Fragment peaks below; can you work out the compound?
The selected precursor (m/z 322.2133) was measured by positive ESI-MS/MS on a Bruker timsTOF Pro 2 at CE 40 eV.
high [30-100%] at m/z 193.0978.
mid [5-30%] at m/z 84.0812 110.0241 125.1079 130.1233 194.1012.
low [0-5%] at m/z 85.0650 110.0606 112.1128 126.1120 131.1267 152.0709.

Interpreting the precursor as [M+H]+ gives M = 322.2133 - 1.0073, i.e. 321.2060 Da.
10 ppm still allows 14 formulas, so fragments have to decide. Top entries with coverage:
C10H27N9OS +0.3 ppm, 33%
C17H27N3O3 +2.4 ppm, 93%
C12H28ClN7O +5.1 ppm, 86%
C11H28N7O2P +5.6 ppm, 33%
C10H24FN9O2 +7.2 ppm, 33%
Fragment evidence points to C17H27N3O3; deviation +2.4 ppm, 6 rings plus double bonds.
Candidate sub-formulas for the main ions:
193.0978 C10H13N2O2+, loss of C7H15NO
130.1233 C7H16NO+, loss of C10H12N2O2
125.1079 C7H13N2+, loss of C10H15NO3
85.0650 C5H9O+, loss of C12H19N3O2
84.0812 C5H10N+, loss of C12H18N2O3
What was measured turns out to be CCN(CC1CCCO1)C(=O)c1c(C)nc(C(C)(C)C)[nH]c1=O, i.e. C17H27N3O3.
